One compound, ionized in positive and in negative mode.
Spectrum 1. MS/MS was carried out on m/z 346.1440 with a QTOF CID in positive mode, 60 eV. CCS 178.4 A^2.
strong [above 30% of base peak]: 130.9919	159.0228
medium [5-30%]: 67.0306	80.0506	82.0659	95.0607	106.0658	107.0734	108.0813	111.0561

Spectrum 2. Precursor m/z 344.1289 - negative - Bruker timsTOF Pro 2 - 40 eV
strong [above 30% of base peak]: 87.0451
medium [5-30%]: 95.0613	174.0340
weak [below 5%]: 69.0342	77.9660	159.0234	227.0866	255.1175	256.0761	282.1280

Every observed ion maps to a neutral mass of 345.1367 from 346.1440 as [M+H]+; 345.1362 from 344.1289 as [M-H]-.
Formula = C14H23N3O5S
Fragments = from the [M+H]+ precursor, 130.9919 C3H3N2O2S+; 95.0607 C5H7N2+; 82.0659 C5H8N+; 80.0506 C5H6N+; 67.0306 C3H3N2+
Smiles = CC(C)(C(=O)O)C1(O)CCN(S(=O)(=O)c2cnn(CC)c2)CC1
